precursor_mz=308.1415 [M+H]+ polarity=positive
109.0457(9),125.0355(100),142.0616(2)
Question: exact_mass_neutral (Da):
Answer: 307.1332
Question: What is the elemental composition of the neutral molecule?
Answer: C15H18FN3O3
Question: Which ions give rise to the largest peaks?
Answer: 109.0457 C7H6F+
Question: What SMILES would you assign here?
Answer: Cn1nc(C(=O)NC(C)(CO)Cc2ccccc2F)cc1O
Question: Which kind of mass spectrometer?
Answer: Bruker timsTOF Pro 2
Question: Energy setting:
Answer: 40 eV
Question: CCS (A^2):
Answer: 168.6
